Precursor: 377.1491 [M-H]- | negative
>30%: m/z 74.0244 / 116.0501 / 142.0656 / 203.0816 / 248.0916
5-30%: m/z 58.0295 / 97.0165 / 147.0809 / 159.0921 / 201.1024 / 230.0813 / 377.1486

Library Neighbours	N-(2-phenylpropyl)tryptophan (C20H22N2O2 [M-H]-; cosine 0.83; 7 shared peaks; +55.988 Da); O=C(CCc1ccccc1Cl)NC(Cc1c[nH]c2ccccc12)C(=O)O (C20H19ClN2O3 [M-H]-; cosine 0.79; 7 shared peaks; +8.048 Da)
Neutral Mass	378.1580
Formula	C22H22N2O4
Groups	carboxylic acid, amide, benzene ring, indole
Smiles	O=C(CCc1ccc2c(c1)CCO2)NC(Cc1c[nH]c2ccccc12)C(=O)O
Instrument	Orbitrap ID-X, MSn scans merged into one pseudo-MS2
Collision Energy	merged NCE 20/30/40/60
